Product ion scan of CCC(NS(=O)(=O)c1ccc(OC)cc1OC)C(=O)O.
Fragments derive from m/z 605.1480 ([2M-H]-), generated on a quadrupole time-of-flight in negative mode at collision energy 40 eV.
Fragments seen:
strong (>30%): 201.021 [C8H9O4S-] 216.035 [C8H10NO4S-] 302.071 [C12H16NO6S-]
medium (5-30%): 201.059
